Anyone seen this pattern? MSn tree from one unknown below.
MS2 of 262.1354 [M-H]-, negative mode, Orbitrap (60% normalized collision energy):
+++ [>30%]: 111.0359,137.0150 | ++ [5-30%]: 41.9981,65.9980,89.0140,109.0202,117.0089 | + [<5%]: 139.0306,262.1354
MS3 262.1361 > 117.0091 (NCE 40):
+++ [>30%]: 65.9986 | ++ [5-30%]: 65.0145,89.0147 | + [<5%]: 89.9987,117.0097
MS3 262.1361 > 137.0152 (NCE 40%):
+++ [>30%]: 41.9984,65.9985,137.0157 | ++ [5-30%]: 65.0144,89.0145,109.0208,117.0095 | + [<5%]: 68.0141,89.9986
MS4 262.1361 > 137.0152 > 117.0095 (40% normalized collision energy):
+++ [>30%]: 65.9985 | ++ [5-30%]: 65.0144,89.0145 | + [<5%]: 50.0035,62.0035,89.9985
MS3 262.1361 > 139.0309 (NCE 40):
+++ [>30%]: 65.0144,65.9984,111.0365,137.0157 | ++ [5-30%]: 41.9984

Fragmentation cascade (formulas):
C14H17FN3O- -(C8H16FN)-> C6HN2O-
C14H17FN3O- -(C8H15N)-> C6H2FN2O- -(FH)-> C6HN2O-
C14H17FN3O- -(C8H13N)-> C6H4FN2O-
Q: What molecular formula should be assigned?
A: C14H18FN3O
Q: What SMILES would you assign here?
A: O=C(Nc1ccc(F)nc1)N1CC2CCCC(C2)C1
